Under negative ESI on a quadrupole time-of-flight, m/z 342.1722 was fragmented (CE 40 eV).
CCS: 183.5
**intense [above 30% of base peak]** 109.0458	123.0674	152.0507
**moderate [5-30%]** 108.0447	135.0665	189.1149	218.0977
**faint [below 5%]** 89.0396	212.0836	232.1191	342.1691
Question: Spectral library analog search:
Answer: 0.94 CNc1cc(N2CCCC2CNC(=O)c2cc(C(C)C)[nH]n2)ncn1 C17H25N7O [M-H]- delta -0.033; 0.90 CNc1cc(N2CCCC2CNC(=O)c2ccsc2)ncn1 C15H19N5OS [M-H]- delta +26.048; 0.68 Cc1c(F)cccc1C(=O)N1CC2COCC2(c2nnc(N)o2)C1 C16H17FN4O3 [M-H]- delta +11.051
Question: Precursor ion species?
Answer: [M-H]-
Question: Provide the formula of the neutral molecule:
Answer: C18H22FN5O
Question: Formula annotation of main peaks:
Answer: 189.1149 C10H13N4-, 135.0665 C6H7N4-, 123.0674 C5H7N4-, 109.0458 C7H6F-, 108.0447 C6H6NO-
Question: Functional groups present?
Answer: amide; benzene ring; pyrrolidine; pyrimidine; aryl fluoride
Question: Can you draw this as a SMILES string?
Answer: CNc1cc(N2CCCC2CNC(=O)c2cc(F)ccc2C)ncn1
